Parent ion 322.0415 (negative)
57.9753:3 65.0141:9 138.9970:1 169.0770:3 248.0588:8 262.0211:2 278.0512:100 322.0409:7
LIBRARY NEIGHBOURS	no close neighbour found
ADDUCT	[M-H]-
FORMULA	C14H14ClN3O2S
FRAGMENTS	278.0512 C13H13ClN3S-
SMILES	OC(=O)CSc1nc(Cl)cc(Nc2cccc(C)c2C)n1
NAME	Pirinixic acid
INSTRUMENT	Orbitrap ID-X
COLLISION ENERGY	merged NCE 15/20/60
